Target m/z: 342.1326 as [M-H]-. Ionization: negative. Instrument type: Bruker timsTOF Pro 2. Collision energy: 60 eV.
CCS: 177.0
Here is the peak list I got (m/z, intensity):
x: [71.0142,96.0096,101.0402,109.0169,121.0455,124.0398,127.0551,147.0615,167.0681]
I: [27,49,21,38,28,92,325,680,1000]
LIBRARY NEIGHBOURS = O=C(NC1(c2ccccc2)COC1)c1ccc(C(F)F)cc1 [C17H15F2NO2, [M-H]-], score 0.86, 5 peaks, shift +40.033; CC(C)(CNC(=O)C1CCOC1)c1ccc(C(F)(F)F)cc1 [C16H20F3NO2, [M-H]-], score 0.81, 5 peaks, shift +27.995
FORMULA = C17H20F3NO3
PRECURSOR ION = C17H19F3NO3-
FRAGMENTS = 167.0681 C10H9F2-, 147.0615 C10H8F-, 127.0551 C10H7-, 124.0398 C6H6NO2-, 109.0169 C5H3NO2-, 96.0096 C4H2NO2-
SMILES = CC(C)(CNC(=O)C1CCC1C(=O)O)c1ccc(C(F)(F)F)cc1
NAME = rac-(1R,2S)-2-({2-methyl-2-[4-(trifluoromethyl)phenyl]propyl}carbamoyl)cyclobutane-1-carboxylic acid
